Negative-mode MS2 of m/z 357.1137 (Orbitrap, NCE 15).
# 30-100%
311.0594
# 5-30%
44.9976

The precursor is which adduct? [M+Cl]-
Neutral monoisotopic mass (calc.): 322.1430
Possible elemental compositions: C11H23F4N2O2P (+3.0 ppm), C10H20ClFN8O (+3.2 ppm), C18H18N4O2 (+4.1 ppm), C13H24FN2O4P (-4.6 ppm); 20 CHNOPSFCl formulas within 5 ppm
Empirical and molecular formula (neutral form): C18H18N4O2
